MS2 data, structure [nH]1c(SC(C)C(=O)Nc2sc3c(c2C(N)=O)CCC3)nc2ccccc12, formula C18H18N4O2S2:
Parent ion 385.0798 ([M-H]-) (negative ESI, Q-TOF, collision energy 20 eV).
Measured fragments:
peak_mz: 111.0273 138.0383 147.0562 149.0183 181.0444 203.0290 280.0547 367.0693 385.0814
RA: 0.05 0.93 0.22 0.04 1.00 0.66 0.02 0.14 0.36
ion: - [C7H8NS-] - [C7H5N2S-] [C8H9N2OS-] [C10H7N2OS-] - [C18H15N4OS2-] [C18H17N4O2S2-]
CCS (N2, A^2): 195.2
